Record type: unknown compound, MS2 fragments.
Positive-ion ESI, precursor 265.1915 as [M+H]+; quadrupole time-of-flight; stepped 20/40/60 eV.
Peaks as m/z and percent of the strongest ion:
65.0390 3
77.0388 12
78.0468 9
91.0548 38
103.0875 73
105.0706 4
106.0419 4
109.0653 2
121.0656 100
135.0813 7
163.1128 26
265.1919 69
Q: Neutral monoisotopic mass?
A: 264.1838
Q: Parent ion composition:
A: C15H25N2O2+
Q: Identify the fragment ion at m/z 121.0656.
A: C8H9O+
Q: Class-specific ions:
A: 91.0548 = benzyl/tropylium, 77.0388 = phenyl
Q: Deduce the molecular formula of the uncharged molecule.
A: C15H24N2O2
Q: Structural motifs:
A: amide, methoxy, tertiary amine, benzene ring
Q: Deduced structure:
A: CC(C)(Cc1cccc(OC)c1)NC(=O)CN(C)C
